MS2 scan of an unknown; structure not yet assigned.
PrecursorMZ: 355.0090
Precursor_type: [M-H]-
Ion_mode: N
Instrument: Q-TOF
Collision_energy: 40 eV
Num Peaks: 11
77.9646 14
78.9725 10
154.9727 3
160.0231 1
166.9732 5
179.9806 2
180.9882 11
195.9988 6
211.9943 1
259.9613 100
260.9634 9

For [M-H]- the neutral molecule weighs 355.0090 + 1.0073 = 356.0163.
Note: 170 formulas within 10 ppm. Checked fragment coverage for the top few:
C11H9FN6O3S2 +0.3 ppm, 100%
C12H15Cl2FN2O3S -0.5 ppm, 100%
C12H13N4O3PS2 -1.1 ppm, 100%
C13H13ClN4O2S2 -1.6 ppm, 100%
C11H9FN6O3S2 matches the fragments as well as C13H13ClN4O2S2; still, the formula is C13H13ClN4O2S2 (-1.6 ppm, RDBE 9).
Going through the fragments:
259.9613 C9H7ClNO2S2-, loss of C4H5N3
180.9882 C9H6ClS-, loss of C4H6N4O2S
166.9732 C8H4ClS-, loss of C5H8N4O2S
77.9646 NO2S-, loss of C13H12ClN3S
Structural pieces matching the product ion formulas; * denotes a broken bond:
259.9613 *NS(=O)(=O)c1c(C)sc2ccc(Cl)cc12
180.9882 *c1c(C)sc2ccc(Cl)cc12
166.9732 *c1sc2ccc(Cl)cc2c1*
77.9646 *NS(*)(=O)=O
Compound: c1(S(=O)(=O)NC(C)c2nc[nH]n2)c(C)sc2ccc(Cl)cc12; Formula: C13H13ClN4O2S2
